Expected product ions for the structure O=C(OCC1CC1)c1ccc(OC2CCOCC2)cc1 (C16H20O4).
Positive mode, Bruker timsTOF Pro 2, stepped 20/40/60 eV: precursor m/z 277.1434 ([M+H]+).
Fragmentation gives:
65.040	2	C5H5+
77.040	9	C6H5+
85.066	5	C5H9O+
93.034	18	C6H5O+
95.050	15	C6H7O+
107.050	3	C7H7O+
121.029	100	C7H5O2+
139.040	32	C7H7O3+
147.082	3	C10H11O+
151.040	6	C8H7O3+
175.076	3	C11H11O2+
193.087	12	C11H13O3+
205.087	41	C12H13O3+
223.097	22	C12H15O4+
277.144	57	C16H21O4+
